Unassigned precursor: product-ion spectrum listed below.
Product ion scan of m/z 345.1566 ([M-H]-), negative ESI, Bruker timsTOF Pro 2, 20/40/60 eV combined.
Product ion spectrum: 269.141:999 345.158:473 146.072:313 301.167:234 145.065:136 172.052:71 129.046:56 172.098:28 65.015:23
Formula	C17H22N4O4
Smiles	OC(=O)C1(COC)CCCN(C(=O)c2cnn3c(C)cc(C)nc23)C1
Name	1-{5,7-dimethylpyrazolo[1,5-a]pyrimidine-3-carbonyl}-3-(methoxymethyl)piperidine-3-carboxylic acid
